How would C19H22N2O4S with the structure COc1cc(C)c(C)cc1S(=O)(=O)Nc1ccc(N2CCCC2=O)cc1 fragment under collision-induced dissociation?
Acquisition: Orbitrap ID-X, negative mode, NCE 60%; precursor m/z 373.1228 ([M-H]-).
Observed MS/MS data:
Dominant, 30-100%: 84.045 [C4H6NO-]; 174.079 [C10H10N2O-]; 293.128. Intermediate, 5-30%: 175.087 [C10H11N2O-]; 294.137; 327.045; 357.091 [C18H17N2O4S-]; 373.120.
